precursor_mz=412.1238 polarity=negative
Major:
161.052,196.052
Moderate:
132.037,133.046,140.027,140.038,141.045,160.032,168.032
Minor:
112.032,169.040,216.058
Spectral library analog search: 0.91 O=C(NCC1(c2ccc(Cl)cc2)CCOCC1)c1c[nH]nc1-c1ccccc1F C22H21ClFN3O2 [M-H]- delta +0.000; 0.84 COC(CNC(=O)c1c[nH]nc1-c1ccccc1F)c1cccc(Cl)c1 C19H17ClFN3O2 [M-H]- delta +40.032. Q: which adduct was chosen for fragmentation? [M-H]-. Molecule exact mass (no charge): 413.1306. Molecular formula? C22H21ClFN3O2. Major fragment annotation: 216.058 C11H7FN3O-; 196.052 C11H6N3O-; 169.040 C10H5N2O-; 161.052 C9H6FN2-; 141.045 C9H5N2-. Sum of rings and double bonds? 13. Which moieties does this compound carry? amide; benzene ring; pyrazole; aryl fluoride; aryl chloride. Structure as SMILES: O=C(NCC1(c2cccc(Cl)c2)CCOCC1)c1c[nH]nc1-c1ccccc1F. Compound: N-{[4-(3-chlorophenyl)oxan-4-yl]methyl}-3-(2-fluorophenyl)-1H-pyrazole-4-carboxamide. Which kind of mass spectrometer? Bruker timsTOF Pro 2. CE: 60 eV. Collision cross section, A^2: 196.9.
